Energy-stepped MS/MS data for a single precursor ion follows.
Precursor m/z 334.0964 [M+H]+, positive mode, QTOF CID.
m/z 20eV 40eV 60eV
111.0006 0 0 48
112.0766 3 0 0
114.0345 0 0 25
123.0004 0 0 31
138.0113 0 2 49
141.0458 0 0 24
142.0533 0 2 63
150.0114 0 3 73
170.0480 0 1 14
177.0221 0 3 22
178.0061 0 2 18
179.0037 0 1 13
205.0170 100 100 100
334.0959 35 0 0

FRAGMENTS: 205.0170 C10H6ClN2O+, 177.0221 C9H6ClN2+, 142.0533 C9H6N2+, 111.0006 C6H4Cl+
FORMULA: C16H16ClN3O3
SMILES: O=C(O)C1CCN(C(=O)c2cnn(-c3ccccc3Cl)c2)CC1
